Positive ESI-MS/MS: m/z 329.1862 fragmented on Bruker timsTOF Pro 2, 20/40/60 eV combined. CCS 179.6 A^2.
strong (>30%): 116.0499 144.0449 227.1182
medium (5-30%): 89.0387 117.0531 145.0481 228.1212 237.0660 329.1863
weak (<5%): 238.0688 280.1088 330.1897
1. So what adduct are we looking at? [M+H]+
2. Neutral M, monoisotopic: 328.1787
3. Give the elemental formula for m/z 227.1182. C14H15N2O+
4. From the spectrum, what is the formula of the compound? C19H24N2O3
5. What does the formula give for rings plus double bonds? 9
6. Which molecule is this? 3-methyl-4-{4-[(oxolan-2-yl)methoxy]piperidine-1-carbonyl}benzonitrile
7. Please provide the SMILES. C1(OCC2CCCO2)CCN(C(=O)c2ccc(C#N)cc2C)CC1
